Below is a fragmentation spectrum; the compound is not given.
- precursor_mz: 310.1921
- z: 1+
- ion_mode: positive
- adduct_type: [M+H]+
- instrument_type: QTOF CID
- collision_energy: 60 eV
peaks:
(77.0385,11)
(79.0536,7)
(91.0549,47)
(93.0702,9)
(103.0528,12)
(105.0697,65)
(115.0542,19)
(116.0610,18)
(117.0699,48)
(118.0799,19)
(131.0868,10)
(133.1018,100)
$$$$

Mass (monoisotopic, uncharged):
309.1841
Molecular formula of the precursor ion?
C19H24N3O+
Main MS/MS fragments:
133.1018 C10H13+, 117.0699 C9H9+, 116.0610 C9H8+, 115.0542 C9H7+, 105.0697 C8H9+, 103.0528 C8H7+, 91.0549 C7H7+, 77.0385 C6H5+
Fragment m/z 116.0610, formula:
C9H8+
What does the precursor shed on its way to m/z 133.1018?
C9H11N3O
Characteristic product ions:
91.0549 = benzyl/tropylium; 77.0385 = phenyl
Elemental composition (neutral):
C19H23N3O
Anyone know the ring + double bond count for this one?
10
Which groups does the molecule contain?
nitrile, benzene ring
Structural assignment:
CCc1nn(Cc2c(C)cc(C)cc2C)c(=O)c(C#N)c1CC
State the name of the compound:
5,6-diethyl-3-oxo-2-[(2,4,6-trimethylphenyl)methyl]-2,3-dihydropyridazine-4-carbonitrile
